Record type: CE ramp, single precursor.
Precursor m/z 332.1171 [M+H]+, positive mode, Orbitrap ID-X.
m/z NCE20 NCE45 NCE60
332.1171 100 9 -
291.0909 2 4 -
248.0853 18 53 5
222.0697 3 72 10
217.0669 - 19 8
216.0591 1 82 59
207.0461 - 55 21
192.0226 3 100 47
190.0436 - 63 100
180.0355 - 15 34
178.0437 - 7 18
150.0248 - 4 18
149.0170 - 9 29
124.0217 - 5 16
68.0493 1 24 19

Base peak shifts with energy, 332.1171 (C15H18N5O2S+) first, then 190.0436 (C9H8N3S+) at the top of the ramp.
Question: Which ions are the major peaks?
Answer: 248.0853 C12H14N3OS+; 222.0697 C10H12N3OS+; 216.0591 C11H10N3S+; 207.0461 C9H9N3OS+; 190.0436 C9H8N3S+; 178.0437 C8H8N3S+; 150.0248 C7H6N2S+; 149.0170 C7H5N2S+
Question: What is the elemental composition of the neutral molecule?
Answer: C15H17N5O2S
Question: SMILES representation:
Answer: COC1CC(c2nnc(C)o2)N(c2ncnc3sc(C)cc23)C1
